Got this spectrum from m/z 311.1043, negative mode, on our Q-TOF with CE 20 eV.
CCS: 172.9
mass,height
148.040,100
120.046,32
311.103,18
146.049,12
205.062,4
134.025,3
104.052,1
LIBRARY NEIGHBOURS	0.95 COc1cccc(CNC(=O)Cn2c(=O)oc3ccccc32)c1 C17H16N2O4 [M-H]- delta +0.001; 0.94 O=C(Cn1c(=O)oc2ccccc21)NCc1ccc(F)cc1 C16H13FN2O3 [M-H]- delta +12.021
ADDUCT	[M-H]-
CANDIDATE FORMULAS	C9H18ClFN6O3 (+0.9 ppm), C8H18FN6O4P (+1.5 ppm), C17H16N2O4 (+1.8 ppm), C18H12N6 (-2.5 ppm), C14H20ClF3O2 (+3.8 ppm); 53 CHNOPSFCl formulas within 10 ppm
FORMULA	C17H16N2O4
FRAGMENTS	205.062 C10H9N2O3-, 148.040 C8H6NO2-, 146.049 C8H6N2O-, 120.046 C7H6NO-
SMILES	COc1ccccc1CNC(=O)Cn1c(=O)oc2ccccc21
